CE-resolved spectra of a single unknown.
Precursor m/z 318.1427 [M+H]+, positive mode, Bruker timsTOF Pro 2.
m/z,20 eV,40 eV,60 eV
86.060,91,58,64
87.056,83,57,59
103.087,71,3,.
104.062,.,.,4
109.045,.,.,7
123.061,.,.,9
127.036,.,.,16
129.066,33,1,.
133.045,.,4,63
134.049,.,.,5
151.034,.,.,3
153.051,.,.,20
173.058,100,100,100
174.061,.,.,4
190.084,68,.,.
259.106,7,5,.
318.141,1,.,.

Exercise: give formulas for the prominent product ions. 190.084 C9H11F3N+, 173.058 C9H8F3+, 153.051 C9H7F2+, 133.045 C9H6F+, 129.066 C5H9N2O2+, 127.036 C7H5F2+, 103.087 C4H11N2O+, 87.056 C3H7N2O+. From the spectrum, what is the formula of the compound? C14H18F3N3O2. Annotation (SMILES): CC(=O)NCCNC(=O)NCc1ccc(C(F)(F)F)cc1C.
